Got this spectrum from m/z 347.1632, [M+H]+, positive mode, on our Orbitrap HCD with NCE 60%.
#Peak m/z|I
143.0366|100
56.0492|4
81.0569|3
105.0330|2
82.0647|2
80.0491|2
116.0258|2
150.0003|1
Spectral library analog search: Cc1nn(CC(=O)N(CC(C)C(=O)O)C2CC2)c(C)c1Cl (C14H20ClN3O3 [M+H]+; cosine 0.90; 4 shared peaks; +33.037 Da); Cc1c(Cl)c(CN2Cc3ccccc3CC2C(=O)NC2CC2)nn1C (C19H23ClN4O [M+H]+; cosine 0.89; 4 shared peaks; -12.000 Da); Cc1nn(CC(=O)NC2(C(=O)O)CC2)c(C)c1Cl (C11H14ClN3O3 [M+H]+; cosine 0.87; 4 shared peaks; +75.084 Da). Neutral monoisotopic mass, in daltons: 346.1560. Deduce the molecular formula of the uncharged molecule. C18H23ClN4O. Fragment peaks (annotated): 143.0366 C6H8ClN2+, 81.0569 C5H7N+, 56.0492 C3H6N+. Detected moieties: amide; tertiary amine; benzene ring; piperidine; pyrazole; aryl chloride. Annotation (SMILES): Cc1c(Cl)c(CN2CCC(NC(=O)c3ccccc3)CC2)nn1C.
